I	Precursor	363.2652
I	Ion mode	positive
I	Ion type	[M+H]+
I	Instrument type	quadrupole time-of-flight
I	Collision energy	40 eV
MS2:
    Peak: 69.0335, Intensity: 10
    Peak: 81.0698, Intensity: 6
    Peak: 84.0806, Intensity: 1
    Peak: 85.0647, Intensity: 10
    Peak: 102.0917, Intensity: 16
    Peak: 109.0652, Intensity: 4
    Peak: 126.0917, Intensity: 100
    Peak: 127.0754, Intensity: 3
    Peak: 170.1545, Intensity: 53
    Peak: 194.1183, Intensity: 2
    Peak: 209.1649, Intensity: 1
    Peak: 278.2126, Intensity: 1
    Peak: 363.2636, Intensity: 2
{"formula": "C21H34N2O3", "smiles": "O=C(NC1CCC(C(=O)N(CC2CCCO2)C2CCCC2)CC1)C1CC1", "name": "N-cyclopentyl-4-cyclopropaneamido-N-[(oxolan-2-yl)methyl]cyclohexane-1-carboxamide"}
